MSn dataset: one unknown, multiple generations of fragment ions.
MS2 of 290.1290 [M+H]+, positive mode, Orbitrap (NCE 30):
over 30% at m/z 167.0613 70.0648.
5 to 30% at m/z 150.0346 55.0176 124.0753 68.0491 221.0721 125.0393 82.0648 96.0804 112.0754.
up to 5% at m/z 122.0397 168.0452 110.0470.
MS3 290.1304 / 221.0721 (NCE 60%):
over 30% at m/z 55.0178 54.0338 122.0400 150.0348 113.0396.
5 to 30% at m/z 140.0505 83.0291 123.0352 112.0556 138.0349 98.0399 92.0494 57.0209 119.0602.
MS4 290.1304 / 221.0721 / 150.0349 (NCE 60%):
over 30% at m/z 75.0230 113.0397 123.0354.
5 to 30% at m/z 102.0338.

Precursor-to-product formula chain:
C15H17FN3O2+, minus C4H7N gives C11H10FN2O2+
{"formula": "C15H16FN3O2", "smiles": "Fc1ccc(OCc2noc(C3CC34CCNC4)n2)cc1"}
